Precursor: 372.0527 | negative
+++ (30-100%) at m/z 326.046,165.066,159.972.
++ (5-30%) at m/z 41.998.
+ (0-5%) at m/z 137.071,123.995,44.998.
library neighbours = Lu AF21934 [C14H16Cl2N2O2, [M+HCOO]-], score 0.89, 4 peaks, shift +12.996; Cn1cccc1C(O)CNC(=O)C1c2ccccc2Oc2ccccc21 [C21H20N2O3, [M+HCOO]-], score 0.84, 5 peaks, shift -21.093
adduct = [M+HCOO]-
formula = C14H15Cl2N3O2
fragments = 326.046 C14H14Cl2N3O2-; 41.998 CNO-
smiles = Cn1cccc1C(O)CNC(=O)Nc1ccc(Cl)c(Cl)c1
instrument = Orbitrap ID-X
collision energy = stepped or merged NCE 15/20/60
